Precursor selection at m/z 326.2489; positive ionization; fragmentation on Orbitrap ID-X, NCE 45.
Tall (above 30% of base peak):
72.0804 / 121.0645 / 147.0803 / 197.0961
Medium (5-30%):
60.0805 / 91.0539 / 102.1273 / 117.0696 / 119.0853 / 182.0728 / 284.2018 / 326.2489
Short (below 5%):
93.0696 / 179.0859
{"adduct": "[M+H]+", "neutral_mass": "325.2406", "precursor_ion": "C22H32NO+", "fragments": "284.2018 C19H26NO+, 197.0961 C14H13O+, 147.0803 C10H11O+, 121.0645 C8H9O+, 72.0804 C4H10N+", "neutral_losses": "C3H6 (propene) to 284.2018", "diagnostic_ions": "91.0539 = benzyl/tropylium", "formula": "C22H31NO", "rdbe": "8", "class": "Diphenylmethanes", "groups": "phenol, tertiary amine, benzene ring", "smiles": "Cc1ccc(O)c(C(CCN(C(C)C)C(C)C)c2ccccc2)c1", "name": "tolterodine"}
